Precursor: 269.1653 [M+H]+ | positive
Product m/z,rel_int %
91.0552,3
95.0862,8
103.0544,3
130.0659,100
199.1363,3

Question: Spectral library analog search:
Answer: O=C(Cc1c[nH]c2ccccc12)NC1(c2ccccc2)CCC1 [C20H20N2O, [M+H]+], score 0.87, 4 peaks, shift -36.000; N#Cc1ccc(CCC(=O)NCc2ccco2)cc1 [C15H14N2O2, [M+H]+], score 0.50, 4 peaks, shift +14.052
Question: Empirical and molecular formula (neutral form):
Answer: C17H20N2O
Question: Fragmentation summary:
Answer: 130.0659 C9H8N+; 103.0544 C8H7+; 95.0862 C7H11+
Question: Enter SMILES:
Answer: O=C(NCc1cc2ccccc2[nH]1)C1CC2CCC1C2
Question: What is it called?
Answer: N-[(1H-indol-2-yl)methyl]bicyclo[2.2.1]heptane-2-carboxamide
Question: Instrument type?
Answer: Bruker timsTOF Pro 2
Question: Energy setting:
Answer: 40 eV
Question: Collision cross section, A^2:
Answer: 166.4
